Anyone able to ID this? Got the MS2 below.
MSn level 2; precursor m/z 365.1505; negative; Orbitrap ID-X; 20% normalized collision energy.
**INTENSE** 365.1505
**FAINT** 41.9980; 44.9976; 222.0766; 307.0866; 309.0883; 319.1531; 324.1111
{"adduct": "[M-H]-", "fragments": "324.1111 C18H16N2O4-", "formula": "C21H22N2O4", "rdbe": "12", "class": "Organoheterocyclic compounds > Indoles and derivatives", "groups": "amide, methoxy, benzene ring, indole", "smiles": "COc1cc2c(cc1C(=O)NCCc1c[nH]c3ccccc13)OCCCO2"}
